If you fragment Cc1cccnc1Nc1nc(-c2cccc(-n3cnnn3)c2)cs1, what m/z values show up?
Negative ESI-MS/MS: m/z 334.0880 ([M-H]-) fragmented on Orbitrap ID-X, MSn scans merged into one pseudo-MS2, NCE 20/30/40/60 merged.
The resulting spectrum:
strong (>30%): 306.0815 173.0177 132.0565 258.0782 199.0207 141.0458
medium (5-30%): 172.0099 198.0130 334.0870 272.0937 166.0410 155.0488
